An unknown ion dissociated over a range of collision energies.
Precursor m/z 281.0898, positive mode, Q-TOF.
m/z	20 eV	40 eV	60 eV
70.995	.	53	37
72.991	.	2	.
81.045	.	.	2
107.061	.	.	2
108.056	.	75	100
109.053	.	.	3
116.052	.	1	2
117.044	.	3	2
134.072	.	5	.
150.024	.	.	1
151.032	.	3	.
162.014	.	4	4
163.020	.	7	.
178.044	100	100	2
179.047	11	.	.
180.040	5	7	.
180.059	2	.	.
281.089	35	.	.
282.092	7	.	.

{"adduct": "[M+H]+", "fragments": "178.044 C8H8N3S+; 70.995 C3H3S+", "formula": "C12H16N4S2", "smiles": "Cn1cc(-c2nc(CN3CCSCC3)cs2)cn1", "name": "4-{[2-(1-methyl-1H-pyrazol-4-yl)-1,3-thiazol-4-yl]methyl}thiomorpholine"}
